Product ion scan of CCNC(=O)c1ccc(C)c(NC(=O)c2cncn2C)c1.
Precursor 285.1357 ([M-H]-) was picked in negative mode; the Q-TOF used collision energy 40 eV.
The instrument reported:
[81.0446 | 26 "C4H5N2-" / 132.0450 | 100 "C8H6NO-" / 195.0764 | 4 / 196.0869 | 16 "C12H10N3-" / 203.0815 | 13 "C11H11N2O2-"]
CCS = 192.9
